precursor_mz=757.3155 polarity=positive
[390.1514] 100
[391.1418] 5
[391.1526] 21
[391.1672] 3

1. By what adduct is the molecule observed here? [2M+Na]+
2. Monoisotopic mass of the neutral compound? 367.1620
3. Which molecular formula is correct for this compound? C17H20F3N5O
4. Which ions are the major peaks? 390.1514 C17H20F3N5NaO+
5. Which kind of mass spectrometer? Bruker timsTOF Pro 2
6. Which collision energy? 20 eV
7. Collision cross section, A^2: 242.2
